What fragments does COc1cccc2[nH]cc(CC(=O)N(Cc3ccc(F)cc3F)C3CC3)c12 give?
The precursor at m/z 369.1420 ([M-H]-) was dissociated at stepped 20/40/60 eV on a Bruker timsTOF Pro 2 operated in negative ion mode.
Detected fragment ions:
#peak_mz | Abund
369.1431 | 100.0
227.0835 | 26.4
132.0456 | 20.5
354.1201 | 17.3
144.0457 | 15.5
171.0330 | 11.2
131.0379 | 8.9
158.0616 | 4.8
349.1362 | 3.9
334.1129 | 2.9
250.0673 | 2.6
93.0153 | 2.6
